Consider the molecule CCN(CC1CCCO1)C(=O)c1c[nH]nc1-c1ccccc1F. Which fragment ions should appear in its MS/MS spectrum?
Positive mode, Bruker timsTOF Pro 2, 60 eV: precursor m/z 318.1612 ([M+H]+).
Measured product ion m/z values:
strong (>30%): 189.0469 [C10H6FN2O+] 162.0355 134.0405 133.0453
medium (5-30%): 114.0341 107.0298 95.0285 [C6H4F+] 146.0411 [C9H5FN+] 130.1229 [C7H16NO+] 122.0392 112.1127 [C7H14N+] 84.0811 [C5H10N+] 85.0658 [C5H9O+]
weak (<5%): 135.0374 141.0445 [C9H5N2+] 160.0443 [C9H5FN2+]
